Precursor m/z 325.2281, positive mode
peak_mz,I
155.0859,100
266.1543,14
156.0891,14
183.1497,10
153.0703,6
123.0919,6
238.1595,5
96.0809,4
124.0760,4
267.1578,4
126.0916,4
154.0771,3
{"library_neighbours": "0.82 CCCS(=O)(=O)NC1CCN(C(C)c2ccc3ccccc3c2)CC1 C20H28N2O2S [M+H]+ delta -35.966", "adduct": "[M+H]+", "formula": "C21H28N2O", "precursor_ion": "C21H29N2O+", "rdbe": "9", "smiles": "CC(C)NC(=O)C1CCN(CCc2ccc3ccccc3c2)CC1", "instrument": "Bruker timsTOF Pro 2", "collision_energy": "40 eV", "ccs": "178.0"}
